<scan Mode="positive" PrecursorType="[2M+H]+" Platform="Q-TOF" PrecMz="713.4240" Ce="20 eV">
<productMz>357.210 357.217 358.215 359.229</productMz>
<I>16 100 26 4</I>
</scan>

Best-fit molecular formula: C17H24N8O. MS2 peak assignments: 357.217 C17H25N8O+.
